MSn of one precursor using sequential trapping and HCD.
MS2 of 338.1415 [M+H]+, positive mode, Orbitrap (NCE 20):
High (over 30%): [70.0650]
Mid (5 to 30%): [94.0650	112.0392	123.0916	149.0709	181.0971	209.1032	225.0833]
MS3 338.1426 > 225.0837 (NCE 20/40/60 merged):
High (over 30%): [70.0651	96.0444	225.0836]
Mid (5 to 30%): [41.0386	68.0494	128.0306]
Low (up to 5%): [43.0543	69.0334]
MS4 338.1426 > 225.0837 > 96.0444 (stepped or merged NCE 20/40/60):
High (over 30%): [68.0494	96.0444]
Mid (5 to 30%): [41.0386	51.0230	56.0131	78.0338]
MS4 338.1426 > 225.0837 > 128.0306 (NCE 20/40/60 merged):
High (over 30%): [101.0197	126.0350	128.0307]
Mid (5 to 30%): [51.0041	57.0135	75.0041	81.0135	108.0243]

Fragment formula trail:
C15H18F2N5O2+ -(C4H7N3O)-> C11H11F2N2O+ -(C6H5F2N)-> C5H6NO+
C15H18F2N5O2+ -(C4H7N3O)-> C11H11F2N2O+ -(C5H7NO)-> C6H4F2N+
1. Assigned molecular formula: C15H17F2N5O2
2. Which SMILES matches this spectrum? COCc1cn(C2CCN(C(=O)Nc3c(F)cccc3F)C2)nn1
